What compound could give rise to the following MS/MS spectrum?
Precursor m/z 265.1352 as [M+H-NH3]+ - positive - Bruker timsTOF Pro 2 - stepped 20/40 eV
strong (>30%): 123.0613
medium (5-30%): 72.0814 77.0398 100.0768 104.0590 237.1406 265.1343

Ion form [M+H-NH3]+; neutral M computed as 265.1352 + 16.0193 = 281.1545.
Candidates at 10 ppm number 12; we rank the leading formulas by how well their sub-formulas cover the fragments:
C14H20FN3O2 +1.8 ppm, 100%
C7H17F2N9O +7.3 ppm, 94%
C11H21F2N3O3 -2.2 ppm, 42%
C17H19N3O +5.9 ppm, 36%
Taking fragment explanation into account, C14H20FN3O2 ranks highest (+1.8 ppm; RDBE 6).
Fragment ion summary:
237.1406 C13H18FN2O+, loss of carbon monoxide (CO)
123.0613 C8H8F+, loss of C6H10N2O2
100.0768 C5H10NO+, loss of C9H8FNO
72.0814 C4H10N+, loss of C10H8FNO2
Possible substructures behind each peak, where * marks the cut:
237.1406 *C(C)(C)CNC(=O)NCCc1ccc(F)cc1
123.0613 *CCc1ccc(F)cc1
100.0768 *CC(C)(C)C(N)=O
72.0814 *NCC(*)(C)C
Match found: C14H20FN3O2 / CC(C)(CNC(=O)NCCc1ccc(F)cc1)C(N)=O
